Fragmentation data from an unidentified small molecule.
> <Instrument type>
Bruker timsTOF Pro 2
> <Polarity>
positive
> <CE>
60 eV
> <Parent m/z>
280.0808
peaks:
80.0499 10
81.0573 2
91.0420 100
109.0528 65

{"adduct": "[M+H]+", "formula": "C14H14FNO2S", "smiles": "O=S(Cc1cccc(OCC)n1)c1cccc(F)c1"}
